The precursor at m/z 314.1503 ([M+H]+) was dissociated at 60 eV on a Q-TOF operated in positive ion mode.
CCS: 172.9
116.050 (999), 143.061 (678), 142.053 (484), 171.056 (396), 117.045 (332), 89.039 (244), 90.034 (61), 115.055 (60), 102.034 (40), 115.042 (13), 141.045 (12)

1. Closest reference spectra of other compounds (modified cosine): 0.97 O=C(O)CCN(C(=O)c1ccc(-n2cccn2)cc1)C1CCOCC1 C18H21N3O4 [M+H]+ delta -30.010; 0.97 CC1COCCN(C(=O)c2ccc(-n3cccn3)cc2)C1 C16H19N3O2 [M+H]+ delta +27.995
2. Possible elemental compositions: C8H21FN7O3P (+0.9 ppm), C17H19N3O3 (+1.2 ppm), C12H28ClN3S2 (+5.4 ppm), C15H18F3N3O (+9.0 ppm), C14H23N3O3S (-9.5 ppm); 35 CHNOPSFCl formulas within 10 ppm
3. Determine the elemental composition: C17H19N3O3
4. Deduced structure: CC(CN(C(=O)c1ccc(-n2cccn2)cc1)C1CC1)C(=O)O
